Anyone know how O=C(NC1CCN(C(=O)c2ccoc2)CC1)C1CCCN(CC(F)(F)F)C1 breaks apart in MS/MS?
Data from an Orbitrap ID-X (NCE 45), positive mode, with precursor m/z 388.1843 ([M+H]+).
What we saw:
short, <5%: 84.0805 [C5H10N+],124.0388 [C6H6NO2+],126.0523 [C4H7F3N+]. medium, 5-30%: 138.0523 [C5H7F3N+],178.0861 [C10H12NO2+],194.0787 [C8H11F3NO+],195.1127 [C10H15N2O2+]. tall, >30%: 95.0125 [C5H3O2+],166.0836 [C7H11F3N+].
